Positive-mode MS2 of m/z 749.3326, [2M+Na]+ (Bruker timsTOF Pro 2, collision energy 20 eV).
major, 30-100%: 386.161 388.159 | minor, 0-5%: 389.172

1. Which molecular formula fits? C19H26ClN3O2
